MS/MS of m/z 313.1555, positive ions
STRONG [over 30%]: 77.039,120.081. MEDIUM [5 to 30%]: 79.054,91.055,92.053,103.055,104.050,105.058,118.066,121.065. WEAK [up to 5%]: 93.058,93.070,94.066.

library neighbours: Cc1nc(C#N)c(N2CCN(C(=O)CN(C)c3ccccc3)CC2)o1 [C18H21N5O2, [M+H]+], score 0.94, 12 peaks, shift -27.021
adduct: [M+H]+
candidate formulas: C13H23F3N2OS (-0.3 ppm), C16H25O4P (-2.6 ppm), C18H20N2O3 (+2.7 ppm); 36 CHNOPSFCl formulas within 10 ppm
formula: C18H20N2O3
fragments: 120.081 C8H10N+; 118.066 C8H8N+; 105.058 C7H7N+; 104.050 C7H6N+; 103.055 C8H7+; 91.055 C7H7+; 79.054 C6H7+; 77.039 C6H5+
diagnostic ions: 91.055 = benzyl/tropylium; 77.039 = phenyl
groups: ester; amide; methoxy; aniline nitrogen; benzene ring
smiles: COC(=O)c1ccc(CNC(=O)CN(C)c2ccccc2)cc1
name: methyl 4-({2-[methyl(phenyl)amino]acetamido}methyl)benzoate
instrument: Bruker timsTOF Pro 2
collision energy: 60 eV
ccs: 183.2
